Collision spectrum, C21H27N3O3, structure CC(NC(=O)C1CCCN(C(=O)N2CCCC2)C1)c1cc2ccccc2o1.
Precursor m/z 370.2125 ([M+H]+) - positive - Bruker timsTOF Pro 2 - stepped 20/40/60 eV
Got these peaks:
91.055 ... 4 (C7H7+)
98.061 ... 15 (C5H8NO+)
115.055 ... 12 (C9H7+)
117.070 ... 21 (C9H9+)
127.055 ... 3 (C10H7+)
145.065 ... 100 (C10H9O+)
155.082 ... 3 (C7H11N2O2+)
181.134 ... 3 (C10H17N2O+)
209.129 ... 36 (C11H17N2O2+)
226.156 ... 12 (C11H20N3O2+)
370.213 ... 25 (C21H28N3O3+)
Ion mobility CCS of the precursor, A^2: 197.0
